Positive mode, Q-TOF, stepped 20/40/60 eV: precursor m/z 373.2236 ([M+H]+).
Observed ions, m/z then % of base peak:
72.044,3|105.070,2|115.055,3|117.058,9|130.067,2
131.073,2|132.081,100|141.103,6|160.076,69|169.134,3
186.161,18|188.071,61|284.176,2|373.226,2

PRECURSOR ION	C20H29N4O3+
FORMULA	C20H28N4O3
NAME	N,N,3,3-tetramethyl-4-[2-(2-oxo-1,2,3,4-tetrahydroquinolin-1-yl)acetyl]piperazine-1-carboxamide
SMILES	CN(C)C(=O)N1CCN(C(=O)CN2C(=O)CCc3ccccc32)C(C)(C)C1
